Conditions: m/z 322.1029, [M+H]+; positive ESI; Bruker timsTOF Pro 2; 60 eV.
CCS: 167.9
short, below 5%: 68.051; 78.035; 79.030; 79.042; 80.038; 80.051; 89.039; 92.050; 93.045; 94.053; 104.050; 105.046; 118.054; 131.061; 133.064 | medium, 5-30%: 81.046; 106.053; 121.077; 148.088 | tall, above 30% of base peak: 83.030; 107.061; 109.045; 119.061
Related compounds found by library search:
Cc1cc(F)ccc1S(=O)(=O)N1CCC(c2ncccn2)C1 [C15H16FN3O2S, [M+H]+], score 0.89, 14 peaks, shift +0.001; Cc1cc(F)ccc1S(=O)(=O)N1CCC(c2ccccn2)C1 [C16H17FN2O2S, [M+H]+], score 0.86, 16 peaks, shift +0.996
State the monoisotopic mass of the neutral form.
321.0947
Give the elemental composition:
C15H16FN3O2S
Formula, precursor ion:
C15H17FN3O2S+
Fragmentation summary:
109.045 C7H6F+; 94.053 C5H6N2+
Best-matching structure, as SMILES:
Cc1cc(F)ccc1S(=O)(=O)N1CCC(c2cnccn2)C1
